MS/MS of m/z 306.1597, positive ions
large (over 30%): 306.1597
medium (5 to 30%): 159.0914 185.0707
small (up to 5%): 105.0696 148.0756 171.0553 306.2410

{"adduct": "[M+H]+", "formula": "C19H19N3O", "smiles": "Cc1ccc(C)c(NC(=O)c2cc(C)nn2-c2ccccc2)c1", "instrument": "Orbitrap ID-X", "collision_energy": "NCE 20"}
